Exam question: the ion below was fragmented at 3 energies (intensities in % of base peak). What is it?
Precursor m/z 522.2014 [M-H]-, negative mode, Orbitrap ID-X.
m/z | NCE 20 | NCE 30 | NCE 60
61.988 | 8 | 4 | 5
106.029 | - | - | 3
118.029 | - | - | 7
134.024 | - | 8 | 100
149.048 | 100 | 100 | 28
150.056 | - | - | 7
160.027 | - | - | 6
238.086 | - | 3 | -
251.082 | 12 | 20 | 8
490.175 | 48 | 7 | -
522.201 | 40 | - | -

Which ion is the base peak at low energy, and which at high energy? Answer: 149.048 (C8H7NO2-) and 134.024 (C7H4NO2-), respectively.
For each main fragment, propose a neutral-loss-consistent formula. 490.175 C30H24N3O4-; 251.082 C15H11N2O2-; 149.048 C8H7NO2-; 134.024 C7H4NO2-. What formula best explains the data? C31H29N3O5. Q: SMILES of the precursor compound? COc1ccc(C2Nc3cccc(O)c3C(=O)N2Cc2ccccc2)cc1COc1ccc(NC(C)=O)cc1.
